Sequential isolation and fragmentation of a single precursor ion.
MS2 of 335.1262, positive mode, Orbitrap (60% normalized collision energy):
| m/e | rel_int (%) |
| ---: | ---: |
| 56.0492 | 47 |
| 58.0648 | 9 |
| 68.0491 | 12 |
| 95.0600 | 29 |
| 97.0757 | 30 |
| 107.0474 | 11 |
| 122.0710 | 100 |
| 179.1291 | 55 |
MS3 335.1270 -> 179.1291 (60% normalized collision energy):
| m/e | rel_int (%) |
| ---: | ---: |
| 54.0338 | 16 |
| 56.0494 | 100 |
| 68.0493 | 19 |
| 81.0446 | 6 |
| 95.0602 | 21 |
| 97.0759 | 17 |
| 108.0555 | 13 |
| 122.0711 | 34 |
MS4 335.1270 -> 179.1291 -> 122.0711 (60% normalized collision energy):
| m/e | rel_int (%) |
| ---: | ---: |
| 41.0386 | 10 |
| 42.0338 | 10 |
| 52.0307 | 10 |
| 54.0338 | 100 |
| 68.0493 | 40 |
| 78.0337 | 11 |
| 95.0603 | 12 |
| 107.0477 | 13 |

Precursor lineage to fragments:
C16H20ClN4O2+ -(C7H5ClO2)-> C9H15N4+ -(C3H7N)-> C6H8N3+
Question: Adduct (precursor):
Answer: [M+H]+
Question: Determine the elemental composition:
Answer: C16H19ClN4O2
Question: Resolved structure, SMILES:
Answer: Cc1c(C=NNC(=O)C(C)(C)Oc2ccc(Cl)cc2)cnn1C
